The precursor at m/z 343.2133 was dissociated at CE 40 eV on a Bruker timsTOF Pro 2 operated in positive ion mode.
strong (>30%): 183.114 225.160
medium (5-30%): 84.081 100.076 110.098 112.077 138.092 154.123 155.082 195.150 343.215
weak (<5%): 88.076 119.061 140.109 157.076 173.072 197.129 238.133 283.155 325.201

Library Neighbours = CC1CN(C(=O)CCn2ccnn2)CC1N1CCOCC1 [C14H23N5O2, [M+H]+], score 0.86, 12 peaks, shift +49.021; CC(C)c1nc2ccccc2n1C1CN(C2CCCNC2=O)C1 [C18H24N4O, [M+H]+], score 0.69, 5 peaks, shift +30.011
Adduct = [M+H]+
Formula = C19H26N4O2
Diagnostic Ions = 100.076 = methylene-morpholinium
Smiles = CC1CN(C(=O)CCn2cnc3ccccc32)CC1N1CCOCC1
